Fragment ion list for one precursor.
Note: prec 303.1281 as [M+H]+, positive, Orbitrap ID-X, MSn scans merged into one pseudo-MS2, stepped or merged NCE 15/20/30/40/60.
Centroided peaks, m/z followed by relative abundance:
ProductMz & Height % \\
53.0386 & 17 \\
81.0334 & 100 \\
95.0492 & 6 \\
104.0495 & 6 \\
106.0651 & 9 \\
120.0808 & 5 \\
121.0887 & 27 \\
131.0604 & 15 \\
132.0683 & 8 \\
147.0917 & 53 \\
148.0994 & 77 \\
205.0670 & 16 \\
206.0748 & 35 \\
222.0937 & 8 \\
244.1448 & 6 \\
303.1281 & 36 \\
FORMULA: C15H18N4OS
SMILES: CN(C)c1ccc(C=NNC(=S)NCc2ccco2)cc1
